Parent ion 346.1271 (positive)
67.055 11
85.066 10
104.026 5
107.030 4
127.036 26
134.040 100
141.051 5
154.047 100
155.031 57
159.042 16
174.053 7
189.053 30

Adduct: [M+H]+
Candidate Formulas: C16H18F3NO4 (+3.0 ppm), C14H15N7O4 (+3.7 ppm), C11H25ClFN5S2 (-7.4 ppm); 67 CHNOPSFCl formulas within 10 ppm
Formula: C16H18F3NO4
Fragments: 189.053 C9H8F3O+; 174.053 C8H7F3N+; 159.042 C8H6F3+; 154.047 C8H6F2N+; 141.051 C8H7F2+; 85.066 C5H9O+; 67.055 C5H7+
Groups: ester; amide; methoxy; benzene ring; trifluoromethyl
Smiles: COC(=O)C(NC(=O)C1CCOCC1)c1ccccc1C(F)(F)F
Name: methyl 2-[(oxan-4-yl)formamido]-2-[2-(trifluoromethyl)phenyl]acetate
Instrument: Bruker timsTOF Pro 2
Collision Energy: 60 eV
Ccs: 172.3
